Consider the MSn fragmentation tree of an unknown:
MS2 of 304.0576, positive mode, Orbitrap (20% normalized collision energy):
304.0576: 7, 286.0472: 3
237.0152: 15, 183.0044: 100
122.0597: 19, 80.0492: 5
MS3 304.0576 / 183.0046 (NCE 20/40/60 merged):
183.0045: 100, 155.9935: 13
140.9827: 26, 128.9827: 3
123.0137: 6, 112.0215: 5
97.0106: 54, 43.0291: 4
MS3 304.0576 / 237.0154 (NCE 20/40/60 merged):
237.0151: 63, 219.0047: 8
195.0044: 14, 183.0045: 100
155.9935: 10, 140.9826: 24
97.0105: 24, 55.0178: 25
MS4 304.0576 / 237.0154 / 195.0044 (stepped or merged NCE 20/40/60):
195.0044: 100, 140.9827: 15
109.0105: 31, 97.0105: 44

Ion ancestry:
C14H14N3OS2+, minus C7H7NO gives C7H7N2S2+
C14H14N3OS2+, minus C4H5N gives C10H9N2OS2+, minus C2H2O gives C8H7N2S2+
Name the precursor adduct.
[M+H]+
Which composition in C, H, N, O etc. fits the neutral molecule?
C14H13N3OS2
Structure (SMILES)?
O=C(CCn1cccc1)Nc1nc(-c2cccs2)cs1
